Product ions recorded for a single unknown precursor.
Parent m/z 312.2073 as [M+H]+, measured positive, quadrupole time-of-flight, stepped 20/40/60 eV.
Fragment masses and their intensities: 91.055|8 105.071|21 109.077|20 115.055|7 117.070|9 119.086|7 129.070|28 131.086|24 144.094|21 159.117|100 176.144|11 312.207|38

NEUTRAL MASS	311.1998
FRAGMENTS	176.144 C12H18N+; 159.117 C12H15+; 144.094 C11H12+; 131.086 C10H11+; 129.070 C10H9+; 117.070 C9H9+; 109.077 C6H9N2+; 105.071 C8H9+
FORMULA	C19H25N3O
NAME	2-(1-methyl-1H-pyrazol-4-yl)-1-(3,3,7-trimethyl-1,2,3,4-tetrahydroisoquinolin-2-yl)propan-1-one
SMILES	Cc1ccc2c(c1)CN(C(=O)C(C)c1cnn(C)c1)C(C)(C)C2
